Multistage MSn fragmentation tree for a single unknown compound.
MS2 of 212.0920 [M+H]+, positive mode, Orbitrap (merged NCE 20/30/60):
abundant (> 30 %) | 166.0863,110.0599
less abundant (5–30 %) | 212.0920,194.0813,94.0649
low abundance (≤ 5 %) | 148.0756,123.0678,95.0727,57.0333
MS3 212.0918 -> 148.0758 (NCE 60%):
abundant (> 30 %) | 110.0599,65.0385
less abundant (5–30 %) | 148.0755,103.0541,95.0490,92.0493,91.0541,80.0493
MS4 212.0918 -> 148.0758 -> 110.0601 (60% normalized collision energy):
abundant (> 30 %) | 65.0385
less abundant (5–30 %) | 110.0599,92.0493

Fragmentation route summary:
C10H14NO4+ -(CH4O3)-> C9H10NO+ -(C3H2)-> C6H8NO+
FORMULA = C10H13NO4
SMILES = Cc1ccn(CC(C)(O)C(=O)O)c(=O)c1
